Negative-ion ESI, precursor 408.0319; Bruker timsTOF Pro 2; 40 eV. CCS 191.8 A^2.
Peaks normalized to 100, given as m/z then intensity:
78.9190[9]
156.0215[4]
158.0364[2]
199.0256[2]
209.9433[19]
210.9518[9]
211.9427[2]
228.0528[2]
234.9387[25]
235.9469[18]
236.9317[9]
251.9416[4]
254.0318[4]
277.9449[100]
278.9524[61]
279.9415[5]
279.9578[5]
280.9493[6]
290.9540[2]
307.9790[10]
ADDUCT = [M-H]-
FORMULA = C15H16BrN5O4
PRECURSOR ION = C15H15BrN5O4-
FRAGMENTS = 307.9790 C10H7BrN5O2-, 278.9524 C9H4BrN4O2-, 254.0318 C11H4N5O3-, 210.9518 C7H4BrN2O-, 78.9190 Br-
RDBE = 10
NAME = tert-butyl N-{[5-(6-bromo-2-oxo-2,3-dihydro-1H-1,3-benzodiazol-4-yl)-1,2,4-oxadiazol-3-yl]methyl}carbamate
SMILES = CC(C)(C)OC(=O)NCc1noc(-c2cc(Br)cc3[nH]c(=O)[nH]c23)n1
